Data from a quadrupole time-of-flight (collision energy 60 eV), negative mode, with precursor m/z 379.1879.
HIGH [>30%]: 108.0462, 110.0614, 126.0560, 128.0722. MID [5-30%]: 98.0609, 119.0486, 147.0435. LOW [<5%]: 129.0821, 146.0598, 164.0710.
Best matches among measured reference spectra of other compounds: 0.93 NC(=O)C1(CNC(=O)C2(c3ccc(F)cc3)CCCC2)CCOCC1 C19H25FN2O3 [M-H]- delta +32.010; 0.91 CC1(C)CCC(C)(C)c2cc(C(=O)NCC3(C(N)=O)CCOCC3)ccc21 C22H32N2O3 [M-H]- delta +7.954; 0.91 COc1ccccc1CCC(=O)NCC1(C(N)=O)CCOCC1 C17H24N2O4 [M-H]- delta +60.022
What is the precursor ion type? [M+HCOO]-
What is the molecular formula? C18H26N2O4
Translate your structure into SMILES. CCOc1ccccc1CCC(=O)NCC1(C(N)=O)CCOCC1
